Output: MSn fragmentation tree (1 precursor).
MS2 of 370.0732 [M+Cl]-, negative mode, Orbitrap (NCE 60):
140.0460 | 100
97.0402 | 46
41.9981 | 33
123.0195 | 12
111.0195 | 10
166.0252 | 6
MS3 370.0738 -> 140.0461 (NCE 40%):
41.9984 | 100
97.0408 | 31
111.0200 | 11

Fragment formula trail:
C16H18Cl2N3O3- -(C11H12Cl2O)-> C5H6N3O2-
FORMULA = C16H18ClN3O3
SMILES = c1(=O)[nH]c(CNC(=O)C(CCC)c2ccc(Cl)cc2)cc(=O)[nH]1
